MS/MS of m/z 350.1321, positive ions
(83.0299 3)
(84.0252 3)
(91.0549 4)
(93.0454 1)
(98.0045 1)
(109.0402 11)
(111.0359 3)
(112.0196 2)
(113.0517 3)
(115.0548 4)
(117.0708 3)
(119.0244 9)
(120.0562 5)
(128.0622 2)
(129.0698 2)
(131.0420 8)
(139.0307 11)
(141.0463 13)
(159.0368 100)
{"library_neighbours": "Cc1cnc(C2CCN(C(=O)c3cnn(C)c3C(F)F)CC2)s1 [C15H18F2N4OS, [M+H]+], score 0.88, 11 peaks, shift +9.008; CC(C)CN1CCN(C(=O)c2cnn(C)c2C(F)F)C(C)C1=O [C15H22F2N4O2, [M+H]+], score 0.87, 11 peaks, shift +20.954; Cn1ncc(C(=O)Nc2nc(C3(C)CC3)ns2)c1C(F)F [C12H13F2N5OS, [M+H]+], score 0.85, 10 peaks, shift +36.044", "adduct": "[M+H]+", "formula": "C17H17F2N3O3", "smiles": "FC(F)c1c(C(=O)N2CCC(C(=O)O)(c3ccccc3)C2)cnn1C", "instrument": "Bruker timsTOF Pro 2", "collision_energy": "60 eV", "ccs": "177.6"}
